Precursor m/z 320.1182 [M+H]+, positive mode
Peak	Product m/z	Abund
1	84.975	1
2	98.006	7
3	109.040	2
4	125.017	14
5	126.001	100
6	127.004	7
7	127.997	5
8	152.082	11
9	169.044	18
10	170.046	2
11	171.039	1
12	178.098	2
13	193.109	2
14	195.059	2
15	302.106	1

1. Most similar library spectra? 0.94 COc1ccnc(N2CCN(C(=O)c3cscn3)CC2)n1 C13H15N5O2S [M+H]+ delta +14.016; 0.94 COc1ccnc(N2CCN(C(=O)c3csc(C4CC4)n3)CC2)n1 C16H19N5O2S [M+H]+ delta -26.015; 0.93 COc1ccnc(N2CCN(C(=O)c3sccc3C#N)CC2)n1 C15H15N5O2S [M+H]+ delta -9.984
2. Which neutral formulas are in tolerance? C10H20ClF2N3O4 (-0.4 ppm), C14H17N5O2S (+2.0 ppm), C10H17N5O7 (-5.9 ppm), C7H17F3N7O2P (-7.6 ppm); 53 CHNOPSFCl formulas within 10 ppm
3. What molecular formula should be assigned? C14H17N5O2S
4. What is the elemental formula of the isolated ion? C14H18N5O2S+
5. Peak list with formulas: 169.044 C7H9N2OS+; 152.082 C7H10N3O+; 126.001 C5H4NOS+; 125.017 C5H5N2S+; 98.006 C4H4NS+
6. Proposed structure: COc1ccnc(N2CCN(C(=O)c3csc(C)n3)CC2)n1
7. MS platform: Bruker timsTOF Pro 2
8. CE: 40 eV
9. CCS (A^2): 169.0
